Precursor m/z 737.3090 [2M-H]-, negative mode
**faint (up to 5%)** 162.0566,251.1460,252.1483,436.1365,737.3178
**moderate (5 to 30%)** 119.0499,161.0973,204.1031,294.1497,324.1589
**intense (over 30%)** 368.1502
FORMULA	C21H23NO5
SMILES	COc1ccc(CNC(=O)C2(c3ccccc3)CCOCC2)cc1C(=O)O
INSTRUMENT	Bruker timsTOF Pro 2
COLLISION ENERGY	stepped 20/40/60 eV
CCS	260.2
